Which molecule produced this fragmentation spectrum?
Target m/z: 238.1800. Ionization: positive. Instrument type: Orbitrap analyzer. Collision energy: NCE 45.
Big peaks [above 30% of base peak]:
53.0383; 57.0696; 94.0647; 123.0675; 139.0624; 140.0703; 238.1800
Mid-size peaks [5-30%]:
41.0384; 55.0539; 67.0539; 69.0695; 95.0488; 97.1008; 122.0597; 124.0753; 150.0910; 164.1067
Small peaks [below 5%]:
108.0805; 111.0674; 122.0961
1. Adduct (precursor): [M+H]+
2. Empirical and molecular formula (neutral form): C14H23NO2
3. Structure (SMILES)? Cc1cc(CC(C)CC(C)(C)C)n(O)c(=O)c1
4. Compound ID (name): Piroctone
